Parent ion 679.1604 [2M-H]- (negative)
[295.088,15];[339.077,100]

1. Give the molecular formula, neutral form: C13H16N4O5S
2. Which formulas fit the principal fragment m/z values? 339.077 C13H15N4O5S-
3. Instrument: Bruker timsTOF Pro 2
4. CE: 20 eV
5. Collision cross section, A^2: 243.0
